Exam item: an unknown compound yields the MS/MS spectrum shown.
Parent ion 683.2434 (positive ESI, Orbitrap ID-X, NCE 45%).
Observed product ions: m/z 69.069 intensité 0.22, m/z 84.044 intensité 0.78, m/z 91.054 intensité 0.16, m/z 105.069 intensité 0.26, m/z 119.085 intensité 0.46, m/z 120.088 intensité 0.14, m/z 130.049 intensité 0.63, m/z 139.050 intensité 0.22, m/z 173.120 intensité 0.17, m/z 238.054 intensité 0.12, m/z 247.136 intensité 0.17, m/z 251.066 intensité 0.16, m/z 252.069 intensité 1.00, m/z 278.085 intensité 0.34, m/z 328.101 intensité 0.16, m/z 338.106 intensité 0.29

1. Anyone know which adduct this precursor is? [M+H]+
2. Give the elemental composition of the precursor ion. C35H43N2O8S2+
3. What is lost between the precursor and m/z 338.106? C19H23NO3S
4. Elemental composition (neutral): C35H42N2O8S2
5. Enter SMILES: CCN1C(=CC=CC=CC=CC2=[N+](CCCCCC(=O)O)c3ccc(S(=O)(=O)O)cc3C2(C)C)C(C)(C)c2cc(S(=O)(=O)[O-])ccc21
